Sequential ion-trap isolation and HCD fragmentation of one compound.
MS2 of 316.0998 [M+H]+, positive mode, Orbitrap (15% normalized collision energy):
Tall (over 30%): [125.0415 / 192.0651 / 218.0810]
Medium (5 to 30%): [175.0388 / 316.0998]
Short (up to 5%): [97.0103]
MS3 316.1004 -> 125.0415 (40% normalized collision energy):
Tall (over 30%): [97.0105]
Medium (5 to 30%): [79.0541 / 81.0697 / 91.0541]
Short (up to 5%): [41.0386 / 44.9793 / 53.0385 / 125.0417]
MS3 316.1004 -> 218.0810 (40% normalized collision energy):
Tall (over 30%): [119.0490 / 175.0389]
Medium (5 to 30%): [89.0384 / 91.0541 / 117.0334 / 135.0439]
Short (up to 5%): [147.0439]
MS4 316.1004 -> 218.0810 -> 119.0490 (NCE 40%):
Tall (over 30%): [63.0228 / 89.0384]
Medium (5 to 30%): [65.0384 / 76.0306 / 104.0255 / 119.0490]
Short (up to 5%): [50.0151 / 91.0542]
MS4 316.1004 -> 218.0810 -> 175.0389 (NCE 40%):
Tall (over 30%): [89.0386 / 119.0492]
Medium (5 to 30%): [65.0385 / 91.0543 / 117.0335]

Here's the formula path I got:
C17H18NO3S+ -(C10H9NO3)-> C7H9S+
C17H18NO3S+ -(C5H6S)-> C12H12NO3+ -(C4H5NO2)-> C8H7O+
C17H18NO3S+ -(C5H6S)-> C12H12NO3+ -(C2H5N)-> C10H7O3+
Which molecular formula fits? C17H17NO3S
Resolved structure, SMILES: COc1cccc2cc(C(=O)NC(C)Cc3cccs3)oc12
